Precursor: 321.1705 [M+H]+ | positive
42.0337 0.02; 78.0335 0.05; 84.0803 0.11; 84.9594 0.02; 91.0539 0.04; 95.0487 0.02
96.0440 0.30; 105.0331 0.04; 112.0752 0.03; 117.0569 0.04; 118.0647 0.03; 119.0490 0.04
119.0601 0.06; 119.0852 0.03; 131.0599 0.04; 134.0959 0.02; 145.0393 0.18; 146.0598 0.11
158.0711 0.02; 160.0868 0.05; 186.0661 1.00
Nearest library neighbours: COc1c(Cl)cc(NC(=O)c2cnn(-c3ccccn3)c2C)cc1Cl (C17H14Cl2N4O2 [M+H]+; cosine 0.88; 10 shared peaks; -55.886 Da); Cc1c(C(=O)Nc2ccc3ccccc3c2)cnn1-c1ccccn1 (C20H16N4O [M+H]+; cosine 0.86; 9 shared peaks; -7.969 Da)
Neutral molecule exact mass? 320.1637
Formulas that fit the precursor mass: C11H24N6O3S (+0.5 ppm), C19H20N4O (-1.5 ppm), C11H22ClFN8 (-2.4 ppm), C13H25ClF4N2 (-3.2 ppm), C12H17FN10 (+3.3 ppm); 14 CHNOPSFCl formulas within 5 ppm
Candidate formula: C19H20N4O
Label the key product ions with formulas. 186.0661 C10H8N3O+, 160.0868 C9H10N3+, 146.0598 C9H8NO+, 117.0569 C8H7N+, 78.0335 C5H4N+
Suggested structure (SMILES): Cc1cc(C)c(NC(=O)c2cnn(-c3ccccn3)c2C)c(C)c1
MS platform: Orbitrap ID-X
CE: 60% (normalized)
